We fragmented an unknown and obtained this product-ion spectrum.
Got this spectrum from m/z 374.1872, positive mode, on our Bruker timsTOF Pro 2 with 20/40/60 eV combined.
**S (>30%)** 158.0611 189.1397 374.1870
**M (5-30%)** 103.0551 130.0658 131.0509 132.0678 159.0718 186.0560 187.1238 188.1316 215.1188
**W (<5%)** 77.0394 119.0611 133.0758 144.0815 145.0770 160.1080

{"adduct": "[M+H]+", "formula": "C23H23N3O2", "smiles": "O=C(Cc1cc2ccccc2c(=O)[nH]1)N1CC2CCCCN2c2ccccc21"}
